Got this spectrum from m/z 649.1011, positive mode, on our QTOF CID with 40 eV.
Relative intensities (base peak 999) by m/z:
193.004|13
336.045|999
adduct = [2M+Na]+
formula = C12H15N3O3S2
smiles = CCc1nc(CS(=O)(=O)Cc2noc(C3CC3)n2)cs1
